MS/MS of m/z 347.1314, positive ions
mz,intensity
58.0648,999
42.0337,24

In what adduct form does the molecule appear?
[M+H]+
Deduce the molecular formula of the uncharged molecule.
C17H16F2N4O2
What's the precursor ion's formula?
C17H17F2N4O2+
Peaks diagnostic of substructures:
58.0648 = dimethyliminium
In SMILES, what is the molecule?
o1nc(CN(C)C)c2cc(NC(=O)Nc3c(F)cccc3F)ccc12
Instrument:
Orbitrap ID-X
Collision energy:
60% (normalized)
